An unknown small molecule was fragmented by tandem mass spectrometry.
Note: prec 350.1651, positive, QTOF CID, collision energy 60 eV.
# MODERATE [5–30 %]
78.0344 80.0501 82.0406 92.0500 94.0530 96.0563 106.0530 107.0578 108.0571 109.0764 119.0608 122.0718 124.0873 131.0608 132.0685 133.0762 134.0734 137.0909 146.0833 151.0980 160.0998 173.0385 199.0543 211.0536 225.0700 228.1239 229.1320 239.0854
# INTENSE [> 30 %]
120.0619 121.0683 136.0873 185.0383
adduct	[M+H]+
formula	C16H23N5O2S
smiles	CC(C)n1cnnc1C1CCCN(c2ccc(S(C)(=O)=O)cn2)C1
